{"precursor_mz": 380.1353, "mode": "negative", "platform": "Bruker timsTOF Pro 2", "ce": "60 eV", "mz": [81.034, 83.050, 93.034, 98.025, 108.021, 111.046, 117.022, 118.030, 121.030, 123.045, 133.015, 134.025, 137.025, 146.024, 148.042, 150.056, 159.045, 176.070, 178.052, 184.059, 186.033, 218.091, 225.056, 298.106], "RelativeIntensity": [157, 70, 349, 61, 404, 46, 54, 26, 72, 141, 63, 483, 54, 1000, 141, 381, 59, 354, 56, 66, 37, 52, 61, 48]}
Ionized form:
[M+HCOO]-
Neutral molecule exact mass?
335.1369
Formula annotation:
C17H21NO6
Which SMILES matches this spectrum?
COc1ccc2c(c1)OCCC2NC(=O)C1=CC(O)C(O)C(O)C1
